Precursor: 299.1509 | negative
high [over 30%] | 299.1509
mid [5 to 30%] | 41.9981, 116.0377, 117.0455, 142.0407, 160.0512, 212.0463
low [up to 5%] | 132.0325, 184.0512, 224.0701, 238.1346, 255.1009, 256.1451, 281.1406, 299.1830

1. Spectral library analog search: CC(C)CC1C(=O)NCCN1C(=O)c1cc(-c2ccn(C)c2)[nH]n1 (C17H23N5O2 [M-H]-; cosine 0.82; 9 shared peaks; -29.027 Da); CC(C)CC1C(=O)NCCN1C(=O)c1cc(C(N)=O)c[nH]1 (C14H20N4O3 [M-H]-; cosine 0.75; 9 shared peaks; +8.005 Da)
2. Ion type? [M-H]-
3. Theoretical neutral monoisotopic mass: 300.1586
4. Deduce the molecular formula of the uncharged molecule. C16H20N4O2
5. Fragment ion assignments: 160.0512 C8H6N3O-, 117.0455 C7H5N2-, 41.9981 CNO-
6. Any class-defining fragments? 41.9981 = cyanate
7. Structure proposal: CC(C)CC1C(=O)NCCN1C(=O)c1cc2cnccc2[nH]1
8. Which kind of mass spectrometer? Orbitrap ID-X
9. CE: NCE 20/45/60 merged
